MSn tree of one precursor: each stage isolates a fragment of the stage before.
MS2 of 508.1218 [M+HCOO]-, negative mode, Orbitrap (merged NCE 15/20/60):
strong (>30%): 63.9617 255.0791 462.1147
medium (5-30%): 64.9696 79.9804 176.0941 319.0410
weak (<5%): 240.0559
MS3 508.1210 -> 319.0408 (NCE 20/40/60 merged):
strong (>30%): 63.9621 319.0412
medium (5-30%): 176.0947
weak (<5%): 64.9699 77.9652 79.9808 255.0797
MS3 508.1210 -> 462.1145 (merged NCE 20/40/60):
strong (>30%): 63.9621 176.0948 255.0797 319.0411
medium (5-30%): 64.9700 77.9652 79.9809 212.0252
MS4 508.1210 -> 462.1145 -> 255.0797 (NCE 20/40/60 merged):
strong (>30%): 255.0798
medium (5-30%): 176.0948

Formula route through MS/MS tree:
C22H26N3O7S2- -(CH2O2)-> C21H24N3O5S2- -(C10H9NO2S)-> C11H15N2O3S-
1. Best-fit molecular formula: C21H25N3O5S2
2. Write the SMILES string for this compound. COc1ccc(N2CCCCS2(=O)=O)cc1S(=O)(=O)NCCc1c[nH]c2ccccc12
